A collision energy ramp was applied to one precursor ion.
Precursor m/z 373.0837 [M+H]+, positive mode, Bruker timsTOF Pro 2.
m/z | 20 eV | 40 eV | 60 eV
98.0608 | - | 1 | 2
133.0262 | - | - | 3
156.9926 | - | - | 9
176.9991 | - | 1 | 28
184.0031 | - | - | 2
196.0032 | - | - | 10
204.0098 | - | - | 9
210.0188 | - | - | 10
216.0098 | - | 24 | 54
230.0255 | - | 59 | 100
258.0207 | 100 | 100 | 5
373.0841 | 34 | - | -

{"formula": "C16H15F3N2O3S", "smiles": "O=C(O)C1CCN(C(=O)CCc2nc3cc(C(F)(F)F)ccc3s2)C1"}
